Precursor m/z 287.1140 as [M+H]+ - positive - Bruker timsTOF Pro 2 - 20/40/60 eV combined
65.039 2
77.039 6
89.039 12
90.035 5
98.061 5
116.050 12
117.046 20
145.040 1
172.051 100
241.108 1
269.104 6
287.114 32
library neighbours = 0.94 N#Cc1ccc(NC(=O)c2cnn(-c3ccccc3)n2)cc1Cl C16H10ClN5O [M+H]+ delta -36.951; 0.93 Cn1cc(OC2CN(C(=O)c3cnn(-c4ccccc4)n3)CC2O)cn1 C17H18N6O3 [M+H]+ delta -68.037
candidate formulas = C14H14N4O3 (+0.5 ppm), C14H22O2S2 (+2.1 ppm), C9H17F3N4OS (-2.8 ppm), C8H20Cl2N6O (-2.9 ppm); 33 CHNOPSFCl formulas within 10 ppm
formula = C14H14N4O3
fragments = 269.104 C14H13N4O2+; 172.051 C9H6N3O+; 98.061 C5H8NO+; 77.039 C6H5+
smiles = O=C(O)C1CCN(C(=O)c2cnn(-c3ccccc3)n2)C1
